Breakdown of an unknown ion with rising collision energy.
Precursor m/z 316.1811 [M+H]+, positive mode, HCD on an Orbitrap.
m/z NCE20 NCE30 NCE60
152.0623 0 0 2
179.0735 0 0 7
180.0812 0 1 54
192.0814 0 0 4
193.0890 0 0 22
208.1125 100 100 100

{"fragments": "208.1125 C15H14N+; 193.0890 C14H11N+; 180.0812 C13H10N+", "formula": "C21H21N3", "smiles": "CCn1c2ccccc2c2cc(CNCc3ccccn3)ccc21", "name": "cmp-5"}
